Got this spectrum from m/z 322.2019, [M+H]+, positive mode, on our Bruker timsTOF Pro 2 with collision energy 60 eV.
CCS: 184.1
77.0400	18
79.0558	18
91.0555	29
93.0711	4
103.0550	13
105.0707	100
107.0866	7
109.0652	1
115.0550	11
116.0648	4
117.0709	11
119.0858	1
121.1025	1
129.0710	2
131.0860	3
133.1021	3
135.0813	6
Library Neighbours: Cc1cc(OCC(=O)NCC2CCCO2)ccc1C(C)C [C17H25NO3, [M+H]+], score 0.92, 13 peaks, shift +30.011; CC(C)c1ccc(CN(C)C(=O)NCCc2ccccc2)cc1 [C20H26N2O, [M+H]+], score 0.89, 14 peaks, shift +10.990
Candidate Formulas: C11H27N7O2S (-0.2 ppm), C18H27NO4 (+1.9 ppm), C16H32FNS2 (-4.3 ppm), C19H28FNS (+6.1 ppm), C16H26F3NO2 (+9.5 ppm); 16 CHNOPSFCl formulas within 10 ppm
Formula: C18H27NO4
Fragments: 105.0707 C8H9+, 91.0555 C7H7+, 79.0558 C6H7+
Smiles: COC(=O)C(C)N(C)C(=O)C(C)Oc1ccc(C(C)C)c(C)c1
